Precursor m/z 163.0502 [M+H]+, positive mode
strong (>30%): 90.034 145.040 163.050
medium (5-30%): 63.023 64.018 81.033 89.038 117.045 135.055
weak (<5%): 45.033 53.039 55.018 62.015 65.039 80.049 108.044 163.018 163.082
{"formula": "C8H6N2O2", "neutral_losses": "H2O (water) to 145.040; CO (carbon monoxide) to 135.055; CH2O2 (formic acid (or H2O + CO)) to 117.045", "name": "Indazole-3-carboxylic acid", "smiles": "O=C(O)c1n[nH]c2ccccc12", "instrument": "Orbitrap ID-X, MSn scans merged into one pseudo-MS2", "collision_energy": "stepped or merged NCE 20/40/45/60"}
